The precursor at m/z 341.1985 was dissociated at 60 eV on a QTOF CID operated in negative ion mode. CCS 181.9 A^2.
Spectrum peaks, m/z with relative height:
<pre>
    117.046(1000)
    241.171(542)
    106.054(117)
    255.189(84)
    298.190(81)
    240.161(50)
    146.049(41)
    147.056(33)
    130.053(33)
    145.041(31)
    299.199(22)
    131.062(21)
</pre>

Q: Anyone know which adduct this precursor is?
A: [M-H]-
Q: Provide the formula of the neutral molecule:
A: C19H26N4O2
Q: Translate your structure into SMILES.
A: NC(=O)NC(=O)CNc1ccccc1NC12CC3CC(CC(C3)C1)C2
Q: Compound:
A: [2-({2-[(adamantan-1-yl)amino]phenyl}amino)acetyl]urea
